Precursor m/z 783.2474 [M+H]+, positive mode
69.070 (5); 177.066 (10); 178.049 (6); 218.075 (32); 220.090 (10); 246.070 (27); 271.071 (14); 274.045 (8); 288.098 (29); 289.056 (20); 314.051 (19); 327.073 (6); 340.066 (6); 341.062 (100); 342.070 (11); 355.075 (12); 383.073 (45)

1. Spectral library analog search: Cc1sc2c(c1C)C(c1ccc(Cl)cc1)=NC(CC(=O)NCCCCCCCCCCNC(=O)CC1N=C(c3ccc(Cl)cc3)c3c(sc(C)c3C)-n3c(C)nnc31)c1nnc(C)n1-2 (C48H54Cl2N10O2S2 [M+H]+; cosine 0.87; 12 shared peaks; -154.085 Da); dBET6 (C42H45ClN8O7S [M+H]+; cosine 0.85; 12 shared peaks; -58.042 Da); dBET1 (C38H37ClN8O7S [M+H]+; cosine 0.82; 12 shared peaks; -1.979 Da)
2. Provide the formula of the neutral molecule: C39H39ClN8O6S
3. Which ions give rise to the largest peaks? 383.073 C19H16ClN4OS+; 341.062 C17H14ClN4S+; 218.075 C11H12N3S+
4. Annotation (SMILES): Cc1sc2c(c1C)C(c1ccc(Cl)cc1)=NC(CC(=O)NCCCCCC(=O)NCc1cccc3c1C(=O)N(C1CCC(=O)NC1=O)C3=O)c1nnc(C)n1-2
5. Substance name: PROTAC BET Degrader-10
6. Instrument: Orbitrap ID-X
7. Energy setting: 45% (normalized)
